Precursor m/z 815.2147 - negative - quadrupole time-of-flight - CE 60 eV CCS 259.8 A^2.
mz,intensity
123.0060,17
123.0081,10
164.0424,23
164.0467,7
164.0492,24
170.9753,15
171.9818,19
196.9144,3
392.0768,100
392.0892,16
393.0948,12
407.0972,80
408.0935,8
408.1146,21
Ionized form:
[2M-H]-
State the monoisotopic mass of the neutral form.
408.1104
Identify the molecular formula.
C17H20N4O6S
Elemental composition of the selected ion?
C34H39N8O12S2-
Can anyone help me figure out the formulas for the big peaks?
164.0467 C7H6N3O2-
Contained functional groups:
amide, methoxy, sulfonamide, benzene ring, piperazine
Putative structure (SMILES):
COc1ccc(S(=O)(=O)N2CCN(C(=O)c3ccc(=O)[nH]n3)CC2)cc1OC
Identify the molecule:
6-[4-(3,4-dimethoxybenzenesulfonyl)piperazine-1-carbonyl]-2,3-dihydropyridazin-3-one
